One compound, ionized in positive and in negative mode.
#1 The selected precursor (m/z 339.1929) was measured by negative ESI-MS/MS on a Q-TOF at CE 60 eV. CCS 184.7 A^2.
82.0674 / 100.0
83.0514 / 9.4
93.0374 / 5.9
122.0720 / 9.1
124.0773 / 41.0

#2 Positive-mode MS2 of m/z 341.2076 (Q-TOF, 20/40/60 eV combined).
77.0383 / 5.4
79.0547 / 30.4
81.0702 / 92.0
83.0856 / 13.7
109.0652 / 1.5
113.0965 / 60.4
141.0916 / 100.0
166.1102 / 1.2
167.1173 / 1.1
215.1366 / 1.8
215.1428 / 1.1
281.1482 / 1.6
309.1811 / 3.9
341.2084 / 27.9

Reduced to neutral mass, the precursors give 340.2002 from 339.1929 as [M-H]-; 340.2003 from 341.2076 as [M+H]+.
Q: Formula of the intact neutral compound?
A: C17H28N2O5
Q: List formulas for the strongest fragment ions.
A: from the [M+H]+ precursor, 141.0916 C8H13O2+; 113.0965 C7H13O+; 83.0856 C6H11+; 81.0702 C6H9+; 79.0547 C6H7+
Q: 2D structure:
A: COCCC1(C(=O)N2CCN(C3(C(=O)O)CCOC3)CC2)CCC1
Q: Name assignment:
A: 3-{4-[1-(2-methoxyethyl)cyclobutanecarbonyl]piperazin-1-yl}oxolane-3-carboxylic acid
